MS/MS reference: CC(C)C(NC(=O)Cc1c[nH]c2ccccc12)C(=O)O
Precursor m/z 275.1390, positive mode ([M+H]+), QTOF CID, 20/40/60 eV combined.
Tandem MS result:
strong (>30%): 130.065 [C9H8N+]
medium (5-30%): 229.134 [C14H17N2O+] 118.087 [C5H12NO2+] 103.054 77.039 [C6H5+] 72.081 [C4H10N+]
weak (<5%): 128.050 [C9H6N+]
